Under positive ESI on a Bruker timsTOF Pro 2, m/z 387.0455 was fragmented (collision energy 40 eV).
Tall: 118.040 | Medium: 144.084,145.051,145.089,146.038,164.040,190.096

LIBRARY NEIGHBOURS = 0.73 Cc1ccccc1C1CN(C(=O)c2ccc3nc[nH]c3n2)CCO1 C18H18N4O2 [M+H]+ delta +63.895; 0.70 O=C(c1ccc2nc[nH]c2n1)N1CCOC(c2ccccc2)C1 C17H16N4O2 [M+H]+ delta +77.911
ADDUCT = [M+H]+
FORMULA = C17H15BrN4O2
SMILES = O=C(c1ccc2[nH]cnc2n1)N1CCOC(c2ccc(Br)cc2)C1
